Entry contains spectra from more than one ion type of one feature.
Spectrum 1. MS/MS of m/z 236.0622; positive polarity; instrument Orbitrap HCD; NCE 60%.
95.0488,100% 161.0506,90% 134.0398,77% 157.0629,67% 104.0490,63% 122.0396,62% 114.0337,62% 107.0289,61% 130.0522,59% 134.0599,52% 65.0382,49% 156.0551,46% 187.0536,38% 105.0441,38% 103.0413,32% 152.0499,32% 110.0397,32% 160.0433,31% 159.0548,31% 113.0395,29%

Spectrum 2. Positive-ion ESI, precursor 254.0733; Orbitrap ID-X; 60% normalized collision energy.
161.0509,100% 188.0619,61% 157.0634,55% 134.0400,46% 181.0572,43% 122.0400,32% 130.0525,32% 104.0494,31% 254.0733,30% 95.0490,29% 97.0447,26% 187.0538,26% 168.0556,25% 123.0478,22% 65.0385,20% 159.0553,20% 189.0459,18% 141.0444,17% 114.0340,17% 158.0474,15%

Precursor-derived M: 253.0655 from 236.0622 as [M+H-H2O]+, 253.0660 from 254.0733 as [M+H]+.
FORMULA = C11H9F2N3O2
FRAGMENTS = from the [M+H]+ precursor, 188.0619 C10H7FN3+; 187.0538 C10H6FN3+; 168.0556 C10H6N3+; 157.0634 C9H7N3+; 141.0444 C9H5N2+
SMILES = O=C(O)c1cnn2c(C(F)F)cc(C3CC3)nc12
NAME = 5-cyclopropyl-7-(difluoromethyl)pyrazolo[1,5-a]pyrimidine-3-carboxylic acid
